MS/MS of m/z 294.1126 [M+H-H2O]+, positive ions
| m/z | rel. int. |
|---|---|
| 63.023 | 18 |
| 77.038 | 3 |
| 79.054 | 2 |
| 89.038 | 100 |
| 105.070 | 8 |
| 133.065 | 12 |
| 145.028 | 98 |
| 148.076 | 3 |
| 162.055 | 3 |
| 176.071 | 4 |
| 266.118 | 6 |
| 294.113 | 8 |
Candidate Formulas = C18H17NO4 (+0.4 ppm), C10H18F5NO4 (+0.9 ppm), C11H23ClN3O3P (-2.1 ppm), C11H14F5N5 (-3.4 ppm); 20 CHNOPSFCl formulas within 5 ppm
Formula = C18H17NO4
Diagnostic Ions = 77.038 = phenyl
Smiles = O=C(NCC(O)(c1ccco1)C1CC1)c1cc2ccccc2o1
Instrument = Orbitrap ID-X, MSn scans merged into one pseudo-MS2
Collision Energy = merged NCE 20/30/40/60
